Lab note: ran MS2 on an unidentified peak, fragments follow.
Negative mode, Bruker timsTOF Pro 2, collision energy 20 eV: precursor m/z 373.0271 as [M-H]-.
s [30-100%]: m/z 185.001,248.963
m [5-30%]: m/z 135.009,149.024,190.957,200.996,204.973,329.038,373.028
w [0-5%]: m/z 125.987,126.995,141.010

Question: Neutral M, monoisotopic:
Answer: 374.0339
Question: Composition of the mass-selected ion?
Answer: C14H14ClN2O6S-
Question: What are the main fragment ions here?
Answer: 329.038 C13H14ClN2O4S-; 248.963 C8H6ClO5S-; 204.973 C7H6ClO3S-; 190.957 C6H4ClO3S-; 185.001 C8H6ClO3-; 149.024 C8H5O3-; 135.009 C7H3O3-
Question: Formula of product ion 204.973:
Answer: C7H6ClO3S-
Question: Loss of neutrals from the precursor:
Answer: CO2 (carbon dioxide) to 329.038
Question: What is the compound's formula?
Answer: C14H15ClN2O6S
Question: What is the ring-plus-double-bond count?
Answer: 8
Question: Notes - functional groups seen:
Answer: carboxylic acid, methoxy, aniline nitrogen, sulfonamide, benzene ring, aryl chloride
Question: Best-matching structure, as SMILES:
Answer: CCc1onc(C)c1NS(=O)(=O)c1cc(OC)c(C(=O)O)cc1Cl
Question: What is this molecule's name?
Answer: 5-chloro-4-[(5-ethyl-3-methyl-1,2-oxazol-4-yl)sulfamoyl]-2-methoxybenzoic acid
